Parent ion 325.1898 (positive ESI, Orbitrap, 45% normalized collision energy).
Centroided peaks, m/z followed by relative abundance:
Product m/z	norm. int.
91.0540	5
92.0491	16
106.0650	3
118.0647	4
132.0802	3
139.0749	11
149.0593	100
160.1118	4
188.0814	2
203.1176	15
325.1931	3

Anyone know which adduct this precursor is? [M+H]+. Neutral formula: C20H24N2O2. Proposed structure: COc1cc(C(=O)N2CCC(Cc3cccnc3)CC2)ccc1C.
